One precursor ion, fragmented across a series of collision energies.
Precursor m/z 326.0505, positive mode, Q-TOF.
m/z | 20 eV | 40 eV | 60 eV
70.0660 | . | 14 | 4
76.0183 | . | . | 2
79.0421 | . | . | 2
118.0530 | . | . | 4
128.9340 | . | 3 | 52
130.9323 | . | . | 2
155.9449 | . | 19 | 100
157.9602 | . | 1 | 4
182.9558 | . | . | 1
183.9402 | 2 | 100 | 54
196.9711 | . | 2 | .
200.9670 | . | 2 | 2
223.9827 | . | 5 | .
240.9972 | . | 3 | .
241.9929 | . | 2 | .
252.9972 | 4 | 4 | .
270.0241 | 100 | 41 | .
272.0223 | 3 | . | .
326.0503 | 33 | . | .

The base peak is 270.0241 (C10H13BrN3O+) when the collision energy is low and 155.9449 (C5H3BrN+) when it is high.
Adduct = [M+H]+
Fragments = 270.0241 C10H13BrN3O+; 183.9402 C6H3BrNO+; 155.9449 C5H3BrN+; 70.0660 C4H8N+
Formula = C13H16BrN3O2
Smiles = CCC(=O)N1CCC(NC(=O)c2ccncc2Br)C1
Name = 3-bromo-N-(1-propanoylpyrrolidin-3-yl)pyridine-4-carboxamide
